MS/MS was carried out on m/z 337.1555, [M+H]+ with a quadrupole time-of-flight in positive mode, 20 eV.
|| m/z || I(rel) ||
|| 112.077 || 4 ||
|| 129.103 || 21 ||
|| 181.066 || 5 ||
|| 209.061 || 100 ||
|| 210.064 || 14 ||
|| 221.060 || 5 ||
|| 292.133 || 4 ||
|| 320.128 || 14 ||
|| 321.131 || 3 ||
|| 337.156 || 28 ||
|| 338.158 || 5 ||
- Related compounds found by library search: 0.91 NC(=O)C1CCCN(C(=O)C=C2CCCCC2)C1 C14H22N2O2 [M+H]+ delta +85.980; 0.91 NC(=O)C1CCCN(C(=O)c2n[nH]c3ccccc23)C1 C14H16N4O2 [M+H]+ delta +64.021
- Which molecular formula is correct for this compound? C20H20N2O3
- Suggested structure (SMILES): NC(=O)C1CCCN(C(=O)Cc2cc3c(ccc4ccccc43)o2)C1
